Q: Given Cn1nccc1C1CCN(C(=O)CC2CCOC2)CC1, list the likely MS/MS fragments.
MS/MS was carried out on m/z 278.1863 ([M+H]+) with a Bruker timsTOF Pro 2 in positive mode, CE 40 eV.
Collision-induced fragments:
mz: 278.187; RelativeIntensity: 12; annotation: C15H24N3O2+
mz: 192.114; RelativeIntensity: 44; annotation: C10H14N3O+
mz: 166.134; RelativeIntensity: 100; annotation: C9H16N3+
mz: 164.082; RelativeIntensity: 42; annotation: C8H10N3O+
mz: 149.108; RelativeIntensity: 41; annotation: C9H13N2+
mz: 147.092; RelativeIntensity: 7; annotation: C9H11N2+
mz: 135.092; RelativeIntensity: 9; annotation: C8H11N2+
mz: 134.084; RelativeIntensity: 7; annotation: C8H10N2+
mz: 121.076; RelativeIntensity: 31; annotation: C7H9N2+
mz: 109.077; RelativeIntensity: 8; annotation: C6H9N2+
mz: 108.081; RelativeIntensity: 11; annotation: C7H10N+
mz: 107.061; RelativeIntensity: 13; annotation: C6H7N2+
mz: 95.061; RelativeIntensity: 51; annotation: C5H7N2+
mz: 84.081; RelativeIntensity: 58; annotation: C5H10N+
mz: 83.061; RelativeIntensity: 11; annotation: C4H7N2+
mz: 69.034; RelativeIntensity: 28; annotation: C4H5O+
Ion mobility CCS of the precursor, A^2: 169.4
